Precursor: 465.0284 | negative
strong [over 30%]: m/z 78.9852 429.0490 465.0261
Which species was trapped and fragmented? [M+Cl]-
What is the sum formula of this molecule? C18H20ClFN2O3S2
What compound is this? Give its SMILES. CS(=O)(=O)N(CC(=O)NCCSCc1cccc(Cl)c1)c1ccc(F)cc1
MS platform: Orbitrap ID-X
Energy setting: NCE 15
